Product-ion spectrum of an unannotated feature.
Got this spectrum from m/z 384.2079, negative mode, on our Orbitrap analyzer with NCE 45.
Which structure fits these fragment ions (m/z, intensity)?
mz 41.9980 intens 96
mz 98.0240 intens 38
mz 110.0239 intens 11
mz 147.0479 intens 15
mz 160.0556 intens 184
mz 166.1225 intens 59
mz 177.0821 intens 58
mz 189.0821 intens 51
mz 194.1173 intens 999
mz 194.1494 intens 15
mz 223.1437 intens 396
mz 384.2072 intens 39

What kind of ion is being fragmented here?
[M-H]-
Give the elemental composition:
C22H28FN3O2
What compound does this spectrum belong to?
N-cycloheptyl-1-[2-(5-fluoro-1H-indol-3-yl)ethyl]-5-oxopyrrolidine-3-carboxamide
Report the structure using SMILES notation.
O=C(NC1CCCCCC1)C1CC(=O)N(CCc2c[nH]c3ccc(F)cc23)C1
